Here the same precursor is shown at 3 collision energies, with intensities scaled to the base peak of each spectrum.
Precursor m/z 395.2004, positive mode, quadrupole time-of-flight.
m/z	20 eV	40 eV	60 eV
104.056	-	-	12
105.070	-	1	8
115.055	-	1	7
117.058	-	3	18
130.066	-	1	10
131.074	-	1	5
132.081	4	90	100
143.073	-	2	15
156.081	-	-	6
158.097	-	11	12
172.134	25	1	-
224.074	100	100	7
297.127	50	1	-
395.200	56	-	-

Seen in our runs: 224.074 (C11H14NO2S+) tops the low-energy scan, 132.081 (C9H10N+) tops the high-energy scan.
Determine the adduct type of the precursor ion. [M+H]+. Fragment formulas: 297.127 C14H21N2O3S+, 224.074 C11H14NO2S+, 172.134 C9H18NO2+, 158.097 C11H12N+, 143.073 C10H9N+, 132.081 C9H10N+, 117.058 C8H7N+. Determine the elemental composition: C20H30N2O4S. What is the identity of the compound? 2-{3-[1-({1,9-dioxaspiro[5.5]undecan-4-yl}amino)ethyl]phenyl}-1lambda6,2-thiazolidine-1,1-dione. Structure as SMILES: CC(NC1CCOC2(CCOCC2)C1)c1cccc(N2CCCS2(=O)=O)c1.
